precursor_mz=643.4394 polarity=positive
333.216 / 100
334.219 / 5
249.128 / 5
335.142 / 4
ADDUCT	[2M+Na]+
FORMULA	C17H30N2O3
FRAGMENTS	333.216 C17H30N2NaO3+
RDBE	4
INSTRUMENT	Bruker timsTOF Pro 2
COLLISION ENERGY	20/40/60 eV combined
CCS	265.4
